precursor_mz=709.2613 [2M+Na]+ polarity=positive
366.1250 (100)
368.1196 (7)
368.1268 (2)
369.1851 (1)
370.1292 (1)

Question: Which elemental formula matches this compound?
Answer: C18H21N3O2S
Question: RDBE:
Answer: 10
Question: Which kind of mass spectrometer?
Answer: Bruker timsTOF Pro 2
Question: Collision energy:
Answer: 60 eV
Question: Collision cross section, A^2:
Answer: 269.3
